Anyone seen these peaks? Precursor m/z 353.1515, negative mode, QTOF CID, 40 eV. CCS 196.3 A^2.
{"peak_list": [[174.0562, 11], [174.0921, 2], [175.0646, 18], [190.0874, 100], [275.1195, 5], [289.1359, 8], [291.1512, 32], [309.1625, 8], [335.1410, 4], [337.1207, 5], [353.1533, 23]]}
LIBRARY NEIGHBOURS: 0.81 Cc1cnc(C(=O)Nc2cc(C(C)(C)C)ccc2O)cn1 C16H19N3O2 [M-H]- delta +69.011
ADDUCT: [M-H]-
NEUTRAL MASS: 354.1580
CANDIDATE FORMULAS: C17H23FN2O5 (-0.9 ppm), C20H22N2O4 (+2.3 ppm), C18H21F3N2O2 (+9.2 ppm); 64 CHNOPSFCl formulas within 10 ppm
FORMULA: C20H22N2O4
FRAGMENTS: 291.1512 C19H19N2O-, 190.0874 C11H12NO2-, 175.0646 C10H9NO2-
RDBE: 11
SMILES: CC(C)(C)c1ccc(O)c(NC(=O)c2cccc(N3CCOC3=O)c2)c1
